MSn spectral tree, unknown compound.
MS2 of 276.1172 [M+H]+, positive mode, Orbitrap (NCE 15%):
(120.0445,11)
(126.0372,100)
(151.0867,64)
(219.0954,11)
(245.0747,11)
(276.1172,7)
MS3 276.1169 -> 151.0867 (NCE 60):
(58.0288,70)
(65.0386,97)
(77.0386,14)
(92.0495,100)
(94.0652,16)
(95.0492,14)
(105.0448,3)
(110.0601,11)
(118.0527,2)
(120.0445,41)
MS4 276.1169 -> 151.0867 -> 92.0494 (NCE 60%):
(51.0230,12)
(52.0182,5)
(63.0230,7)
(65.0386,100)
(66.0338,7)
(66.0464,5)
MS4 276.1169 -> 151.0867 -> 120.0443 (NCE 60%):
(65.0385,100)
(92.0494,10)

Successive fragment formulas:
C14H18N3OS+ -(C6H7NS)-> C8H11N2O+ -(C2H5NO)-> C6H6N+
C14H18N3OS+ -(C6H7NS)-> C8H11N2O+ -(CH5N)-> C7H6NO+
Formula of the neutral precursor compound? C14H17N3OS
Write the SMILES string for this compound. c1cc(NCc2nc(C)c(C)s2)ccc1C(=O)NC
